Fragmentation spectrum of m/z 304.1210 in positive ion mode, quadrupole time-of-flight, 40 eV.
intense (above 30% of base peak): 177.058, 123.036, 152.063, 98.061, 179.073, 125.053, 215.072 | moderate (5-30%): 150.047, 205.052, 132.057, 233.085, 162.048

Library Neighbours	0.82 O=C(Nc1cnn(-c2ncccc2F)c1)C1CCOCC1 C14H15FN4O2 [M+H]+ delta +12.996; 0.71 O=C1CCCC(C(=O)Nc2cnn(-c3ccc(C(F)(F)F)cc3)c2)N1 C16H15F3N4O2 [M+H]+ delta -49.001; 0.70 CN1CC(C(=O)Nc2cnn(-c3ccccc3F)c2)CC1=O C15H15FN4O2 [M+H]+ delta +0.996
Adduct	[M+H]+
Formula	C14H14FN5O2
Fragments	233.085 C11H10FN4O+, 205.052 C9H6FN4O+, 179.073 C8H8FN4+, 177.058 C8H6FN4+, 162.048 C8H5FN3+, 98.061 C5H8NO+
Rdbe	10
Smiles	NC(=O)C1CCC1C(=O)Nc1cnn(-c2ncccc2F)c1
